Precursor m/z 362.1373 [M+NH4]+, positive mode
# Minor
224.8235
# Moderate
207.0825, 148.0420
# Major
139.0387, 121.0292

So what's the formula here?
C14H20N2O6S
Molecular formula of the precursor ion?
C14H24N3O6S+
In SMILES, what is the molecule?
Cc1oc(CN(C)C(=O)C2CCCN2S(C)(=O)=O)cc1C(=O)O
MS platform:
Bruker timsTOF Pro 2
Collision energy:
40 eV
CCS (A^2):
249.8
